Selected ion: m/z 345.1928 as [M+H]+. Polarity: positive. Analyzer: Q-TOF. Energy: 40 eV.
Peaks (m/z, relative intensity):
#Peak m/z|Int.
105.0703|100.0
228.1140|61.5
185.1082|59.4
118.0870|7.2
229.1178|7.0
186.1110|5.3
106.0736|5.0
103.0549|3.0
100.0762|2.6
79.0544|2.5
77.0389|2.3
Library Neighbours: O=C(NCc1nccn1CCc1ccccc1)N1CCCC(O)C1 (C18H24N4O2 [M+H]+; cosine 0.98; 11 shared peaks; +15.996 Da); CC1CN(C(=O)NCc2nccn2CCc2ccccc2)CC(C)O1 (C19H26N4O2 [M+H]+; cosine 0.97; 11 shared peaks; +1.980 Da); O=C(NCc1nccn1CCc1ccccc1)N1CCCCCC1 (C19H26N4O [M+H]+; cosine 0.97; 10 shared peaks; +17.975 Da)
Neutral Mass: 344.1848
Formula: C18H24N4O3
Diagnostic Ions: 77.0389 = phenyl
Smiles: O=C(NCc1nccn1CCc1ccccc1)N1CC(O)CC1CO
